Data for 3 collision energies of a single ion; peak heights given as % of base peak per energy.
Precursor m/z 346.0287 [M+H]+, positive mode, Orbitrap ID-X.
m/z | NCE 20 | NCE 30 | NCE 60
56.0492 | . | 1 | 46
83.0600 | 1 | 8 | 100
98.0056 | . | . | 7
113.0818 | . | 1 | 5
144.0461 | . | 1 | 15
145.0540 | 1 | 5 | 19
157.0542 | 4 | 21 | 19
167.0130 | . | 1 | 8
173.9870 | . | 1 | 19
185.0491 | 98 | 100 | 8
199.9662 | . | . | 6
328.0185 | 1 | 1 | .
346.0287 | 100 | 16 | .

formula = C12H13Cl2N5OS
smiles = c1(NC(=O)CSc2nnc(CC)n2N)cc(Cl)cc(Cl)c1
